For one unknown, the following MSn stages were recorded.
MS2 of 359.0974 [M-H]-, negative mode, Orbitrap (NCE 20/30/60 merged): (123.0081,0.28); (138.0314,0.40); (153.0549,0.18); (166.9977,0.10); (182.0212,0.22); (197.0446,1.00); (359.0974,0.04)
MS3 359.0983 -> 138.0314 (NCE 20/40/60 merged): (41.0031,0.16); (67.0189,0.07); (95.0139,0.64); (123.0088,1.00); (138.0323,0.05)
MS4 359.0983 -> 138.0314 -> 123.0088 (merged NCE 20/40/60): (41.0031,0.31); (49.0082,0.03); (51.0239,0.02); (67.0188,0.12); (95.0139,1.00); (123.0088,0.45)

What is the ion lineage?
C15H19O10- -(C8H13O7)-> C7H6O3- -(CH3)-> C6H3O3-
formula: C15H20O10
smiles: O(C)c1cc(C(=O)O)cc(OC)c1OC1OC(CO)C(O)C(O)C1O
name: Glucosyringic acid
